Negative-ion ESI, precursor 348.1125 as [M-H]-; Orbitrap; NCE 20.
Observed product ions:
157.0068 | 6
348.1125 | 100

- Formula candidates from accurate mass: C9H22Cl2FN7O2 (+0.5 ppm), C11H23F3N3O2PS (-0.8 ppm), C15H19N5O3S (-3.1 ppm), C15H16F5N3O (-4.5 ppm); 37 CHNOPSFCl formulas within 5 ppm
- Molecular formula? C15H19N5O3S
- Candidate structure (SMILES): CCOc1nccnc1N1CCC(NS(=O)(=O)c2cccnc2)C1
- Compound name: N-[1-(3-ETHOXYPYRAZIN-2-YL)PYRROLIDIN-3-YL]PYRIDINE-3-SULFONAMIDE
